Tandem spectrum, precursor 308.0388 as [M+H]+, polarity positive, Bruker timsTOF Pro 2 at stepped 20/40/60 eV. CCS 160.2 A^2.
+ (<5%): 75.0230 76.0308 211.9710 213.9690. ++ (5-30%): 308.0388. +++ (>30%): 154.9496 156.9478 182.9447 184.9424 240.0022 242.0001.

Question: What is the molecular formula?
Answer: C13H14BrN3O
Question: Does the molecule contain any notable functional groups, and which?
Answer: amide; benzene ring; imidazole; aryl bromide
Question: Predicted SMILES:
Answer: O=C(NCCCn1ccnc1)c1ccccc1Br
